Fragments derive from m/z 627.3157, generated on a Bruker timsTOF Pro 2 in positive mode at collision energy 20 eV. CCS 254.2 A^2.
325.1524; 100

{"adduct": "[2M+Na]+", "neutral_mass": "302.1630", "formula": "C17H22N2O3", "fragments": "325.1524 C17H22N2NaO3+"}
